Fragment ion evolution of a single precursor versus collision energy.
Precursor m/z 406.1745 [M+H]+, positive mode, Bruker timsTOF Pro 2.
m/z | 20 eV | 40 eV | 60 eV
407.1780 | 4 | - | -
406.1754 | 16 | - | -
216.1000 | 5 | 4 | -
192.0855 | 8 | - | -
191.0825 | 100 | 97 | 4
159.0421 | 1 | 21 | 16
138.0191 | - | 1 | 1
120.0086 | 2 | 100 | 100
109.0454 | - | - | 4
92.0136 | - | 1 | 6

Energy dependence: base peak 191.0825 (C10H11N2O2+) at low CE -> 120.0086 (C6H2NO2+) at high CE.
{"fragments": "191.0825 C10H11N2O2+, 159.0421 C8H6F3+, 120.0086 C6H2NO2+", "formula": "C21H22F3N3O2", "smiles": "O=C(c1cc(C(=O)N(Cc2ccc(C(F)(F)F)cc2)C2CC2)c[nH]1)N1CCCC1"}
